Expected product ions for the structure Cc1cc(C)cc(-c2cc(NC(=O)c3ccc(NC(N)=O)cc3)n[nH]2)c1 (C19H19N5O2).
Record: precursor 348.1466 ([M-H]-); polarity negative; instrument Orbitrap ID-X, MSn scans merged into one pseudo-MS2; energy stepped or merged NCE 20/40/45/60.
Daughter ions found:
over 30%: [305.1406 [C18H17N4O-],212.0830 [C12H10N3O-],186.1038 [C11H12N3-],92.0506 [C6H6N-]]
5 to 30%: [348.1462 [C19H18N5O2-],129.0711,41.9983 [CNO-]]
up to 5%: [196.0881 [C12H10N3-]]
